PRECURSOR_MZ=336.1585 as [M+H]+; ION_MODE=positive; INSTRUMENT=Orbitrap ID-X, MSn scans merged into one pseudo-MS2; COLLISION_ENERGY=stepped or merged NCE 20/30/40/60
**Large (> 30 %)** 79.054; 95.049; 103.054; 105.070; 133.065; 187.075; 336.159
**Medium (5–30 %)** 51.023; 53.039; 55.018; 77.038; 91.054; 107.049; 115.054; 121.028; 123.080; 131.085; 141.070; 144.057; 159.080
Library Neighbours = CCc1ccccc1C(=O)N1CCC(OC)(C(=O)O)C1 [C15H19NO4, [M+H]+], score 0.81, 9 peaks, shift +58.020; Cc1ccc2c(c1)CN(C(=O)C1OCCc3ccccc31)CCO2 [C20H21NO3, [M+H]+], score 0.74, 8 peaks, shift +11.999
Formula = C21H21NO3
Precursor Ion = C21H22NO3+
Rdbe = 12
Groups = amide, ketone, benzene ring, pyrrolidine
Smiles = Cc1ccc(C)c(C(=O)N2CCC3(CC(=O)c4ccccc4O3)C2)c1
